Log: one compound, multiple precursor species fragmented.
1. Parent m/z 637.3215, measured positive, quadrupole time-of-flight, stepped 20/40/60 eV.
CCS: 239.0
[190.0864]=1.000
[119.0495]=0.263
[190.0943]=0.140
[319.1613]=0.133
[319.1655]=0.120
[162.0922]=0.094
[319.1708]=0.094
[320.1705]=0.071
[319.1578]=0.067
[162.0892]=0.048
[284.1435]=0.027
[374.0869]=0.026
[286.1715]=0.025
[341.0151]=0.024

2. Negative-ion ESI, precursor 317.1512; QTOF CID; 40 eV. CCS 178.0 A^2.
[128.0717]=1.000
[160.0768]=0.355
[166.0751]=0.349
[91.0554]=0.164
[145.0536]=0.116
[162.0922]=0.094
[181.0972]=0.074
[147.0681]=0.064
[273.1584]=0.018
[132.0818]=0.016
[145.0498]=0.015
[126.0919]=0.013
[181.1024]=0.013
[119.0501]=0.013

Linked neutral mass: 318.1571 from 637.3215 as [2M+H]+; 318.1585 from 317.1512 as [M-H]-
{"formula": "C17H22N2O4", "fragments": "from the [M-H]- precursor, 166.0751 C8H10N2O2-, 160.0768 C10H10NO-, 145.0536 C9H7NO-, 128.0717 C6H10NO2-, 91.0554 C7H7-", "smiles": "Cc1ccc(C(=O)N(C)CC(=O)N2CCCC(C(=O)O)C2)cc1"}
